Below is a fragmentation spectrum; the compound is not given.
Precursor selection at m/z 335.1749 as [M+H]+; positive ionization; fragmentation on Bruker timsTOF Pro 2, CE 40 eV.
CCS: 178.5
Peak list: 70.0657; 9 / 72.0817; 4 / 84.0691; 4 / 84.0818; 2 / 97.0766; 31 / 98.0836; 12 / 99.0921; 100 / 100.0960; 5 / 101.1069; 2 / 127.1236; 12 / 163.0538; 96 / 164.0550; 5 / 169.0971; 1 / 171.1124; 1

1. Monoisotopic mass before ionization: 334.1675
2. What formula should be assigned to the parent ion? C13H27N4O4S+
3. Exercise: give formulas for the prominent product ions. 163.0538 C5H11N2O2S+; 127.1236 C7H15N2+; 99.0921 C5H11N2+; 97.0766 C5H9N2+; 84.0691 C4H8N2+; 72.0817 C4H10N+; 70.0657 C4H8N+
4. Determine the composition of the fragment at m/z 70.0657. C4H8N+
5. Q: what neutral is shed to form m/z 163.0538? C8H16N2O2
6. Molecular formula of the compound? C13H26N4O4S
7. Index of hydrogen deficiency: 3
8. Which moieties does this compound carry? carboxylic acid; tertiary amine; sulfonamide; piperazine
9. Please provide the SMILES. N1(S(=O)(=O)N2CCN(C(CC)C(=O)O)CC2)CCN(C)CC1
